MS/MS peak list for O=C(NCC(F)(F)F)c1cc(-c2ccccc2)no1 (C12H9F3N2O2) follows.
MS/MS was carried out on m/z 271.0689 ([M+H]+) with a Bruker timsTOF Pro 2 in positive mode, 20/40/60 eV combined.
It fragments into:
271.0691 999
116.0502 513
106.0104 428
144.0452 339
77.0390 309
89.0390 273
146.0607 272
104.0509 252
103.0549 203
91.0549 147
126.0167 125
110.0214 121
168.0272 112
83.0103 65
118.0654 41
105.0338 35
243.0742 27
94.0656 25
CCS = 159.1
